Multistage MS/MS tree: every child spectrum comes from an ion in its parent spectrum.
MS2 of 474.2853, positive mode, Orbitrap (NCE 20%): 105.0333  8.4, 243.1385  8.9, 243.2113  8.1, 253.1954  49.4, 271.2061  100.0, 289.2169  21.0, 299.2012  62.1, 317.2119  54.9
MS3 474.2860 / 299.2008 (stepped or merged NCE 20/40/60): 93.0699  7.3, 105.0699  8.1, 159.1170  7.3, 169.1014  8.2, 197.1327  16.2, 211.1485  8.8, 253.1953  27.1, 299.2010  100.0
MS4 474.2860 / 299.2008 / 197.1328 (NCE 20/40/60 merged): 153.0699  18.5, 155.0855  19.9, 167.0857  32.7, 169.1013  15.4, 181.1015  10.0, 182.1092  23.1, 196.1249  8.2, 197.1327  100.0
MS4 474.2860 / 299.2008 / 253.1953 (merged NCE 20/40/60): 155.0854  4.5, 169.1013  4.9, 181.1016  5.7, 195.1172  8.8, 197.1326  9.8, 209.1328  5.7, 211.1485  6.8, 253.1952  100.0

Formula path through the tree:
C27H40NO6+, minus C7H13NO4 gives C20H27O2+, minus C5H10O2 gives C15H17+
C27H40NO6+, minus C7H13NO4 gives C20H27O2+, minus CH2O2 gives C19H25+
How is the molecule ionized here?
[M+NH4]+
Formula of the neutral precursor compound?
C27H36O6
Biosynthetic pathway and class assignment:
Terpenoids / Diterpenoids / Labdane diterpenoids
Report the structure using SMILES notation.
C=C1C(O)C(OC(=O)c2ccccc2)C2C(C)(C(=O)O)CCCC2(C)C1CCC(C)=CCO
Which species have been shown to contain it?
Scoparia dulcis
